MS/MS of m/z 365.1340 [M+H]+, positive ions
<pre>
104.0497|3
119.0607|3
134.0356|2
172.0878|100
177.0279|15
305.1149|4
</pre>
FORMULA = C16H15F3N6O
PRECURSOR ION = C16H16F3N6O+
FRAGMENTS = 305.1149 C16H13N6O+, 177.0279 C6H4F3N2O+
GROUPS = amide, benzene ring, pyrazole, trifluoromethyl
SMILES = Cn1cc(C(F)(F)F)c(C(=O)NCCc2nc(-c3ccccc3)n[nH]2)n1
INSTRUMENT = Bruker timsTOF Pro 2
COLLISION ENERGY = 40 eV
CCS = 178.5
